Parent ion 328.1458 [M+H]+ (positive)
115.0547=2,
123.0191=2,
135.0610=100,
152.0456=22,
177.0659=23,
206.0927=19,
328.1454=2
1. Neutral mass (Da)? 327.1383
2. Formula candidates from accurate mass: C18H18FN3O2 (+0.7 ppm), C14H27Cl2NO3 (+5.3 ppm), C13H24F2NO4P (-7.9 ppm), C11H23FN3O5P (+7.9 ppm); 40 CHNOPSFCl formulas within 10 ppm
3. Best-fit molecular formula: C18H18FN3O2
4. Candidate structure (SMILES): O=C(c1cnc(OCC2CC2)cn1)N1CCC1c1ccccc1F
5. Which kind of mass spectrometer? Bruker timsTOF Pro 2
6. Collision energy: 20 eV
7. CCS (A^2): 262.6
